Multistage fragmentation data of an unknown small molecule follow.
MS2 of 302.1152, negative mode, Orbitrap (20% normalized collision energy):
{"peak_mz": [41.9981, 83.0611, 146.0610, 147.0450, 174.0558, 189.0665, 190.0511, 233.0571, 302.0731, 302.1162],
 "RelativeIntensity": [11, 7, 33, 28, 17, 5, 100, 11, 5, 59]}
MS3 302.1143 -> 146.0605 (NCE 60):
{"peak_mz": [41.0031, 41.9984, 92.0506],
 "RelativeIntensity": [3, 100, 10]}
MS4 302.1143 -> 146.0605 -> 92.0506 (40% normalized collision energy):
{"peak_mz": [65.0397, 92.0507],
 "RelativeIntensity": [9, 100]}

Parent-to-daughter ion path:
C15H16N3O4- -(C6H8N2O3)-> C9H8NO- -(C3H2O)-> C6H6N-
- So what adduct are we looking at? [M-H]-
- State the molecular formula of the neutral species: C15H17N3O4
- Structure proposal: CC(C)c1noc(CCC(=O)Nc2ccc(C(=O)O)cc2)n1
